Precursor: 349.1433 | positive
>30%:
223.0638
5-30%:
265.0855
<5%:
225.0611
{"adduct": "[M+H]+", "candidate_formulas": "C11H25FN2O7S (-1.8 ppm), C17H21ClN4O2 (+2.1 ppm), C13H14F2N10 (-3.1 ppm), C13H27F2O4PS (+7.0 ppm), C10H17F5N6O2 (+7.8 ppm); 83 CHNOPSFCl formulas within 10 ppm", "formula": "C17H21ClN4O2", "rdbe": "9", "smiles": "CCCCc1nc(CNc2cc(N3CCCC3=O)ccc2Cl)no1", "instrument": "Bruker timsTOF Pro 2", "collision_energy": "20 eV", "ccs": "256.6"}
